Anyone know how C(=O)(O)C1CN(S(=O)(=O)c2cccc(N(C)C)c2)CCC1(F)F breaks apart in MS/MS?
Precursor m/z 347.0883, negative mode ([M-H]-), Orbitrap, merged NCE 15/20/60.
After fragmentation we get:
62.988 10
63.962 40
64.970 2
80.050 7
135.092 2
136.076 5
170.027 7
172.112 4
184.043 54
199.054 6
247.054 2
263.085 30
283.091 100
303.098 97
347.087 30
